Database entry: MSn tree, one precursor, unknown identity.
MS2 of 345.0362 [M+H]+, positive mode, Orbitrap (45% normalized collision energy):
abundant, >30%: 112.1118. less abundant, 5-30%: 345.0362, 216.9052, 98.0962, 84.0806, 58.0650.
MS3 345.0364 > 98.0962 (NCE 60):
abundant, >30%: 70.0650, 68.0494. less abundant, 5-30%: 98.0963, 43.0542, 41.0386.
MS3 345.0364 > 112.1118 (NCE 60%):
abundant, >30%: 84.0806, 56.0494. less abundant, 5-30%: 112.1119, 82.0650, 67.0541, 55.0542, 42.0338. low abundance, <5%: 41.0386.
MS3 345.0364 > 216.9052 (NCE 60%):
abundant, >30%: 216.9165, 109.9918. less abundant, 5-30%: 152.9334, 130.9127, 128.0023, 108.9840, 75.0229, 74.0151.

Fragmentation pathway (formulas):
C14H19BrClN2O+ -(C8H7BrClNO)-> C6H12N+
C14H19BrClN2O+ -(C7H5BrClNO)-> C7H14N+
C14H19BrClN2O+ -(C7H16N2)-> C7H3BrClO+
State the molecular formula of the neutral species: C14H18BrClN2O
Which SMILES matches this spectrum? CCN1CCCC1CNC(=O)c1cc(Br)ccc1Cl
